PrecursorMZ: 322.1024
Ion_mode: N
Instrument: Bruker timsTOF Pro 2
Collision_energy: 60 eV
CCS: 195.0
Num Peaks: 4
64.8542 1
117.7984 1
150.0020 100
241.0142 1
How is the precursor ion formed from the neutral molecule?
[M-H]-
Write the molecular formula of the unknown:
C18H17N3OS
To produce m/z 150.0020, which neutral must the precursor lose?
C11H12N2
What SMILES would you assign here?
CSc1ccc(NC(=O)c2cccc(-n3ccc(C)n3)c2)cc1
Name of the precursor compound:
3-(3-methyl-1H-pyrazol-1-yl)-N-[4-(methylsulfanyl)phenyl]benzamide
